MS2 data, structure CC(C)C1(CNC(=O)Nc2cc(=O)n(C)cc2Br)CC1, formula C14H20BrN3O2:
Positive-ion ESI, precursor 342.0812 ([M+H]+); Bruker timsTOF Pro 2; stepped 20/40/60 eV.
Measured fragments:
BIG PEAKS [30-100%]	202.982 [C6H8BrN2O+]
MID-SIZE PEAKS [5-30%]	96.069 [C5H8N2+] 124.064 [C6H8N2O+] 228.962 [C7H6BrN2O2+] 342.082 [C14H21BrN3O2+]
SMALL PEAKS [0-5%]	94.029 [C5H4NO+] 95.062 [C5H7N2+] 123.056 [C6H7N2O+] 161.956
CCS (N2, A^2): 178.6
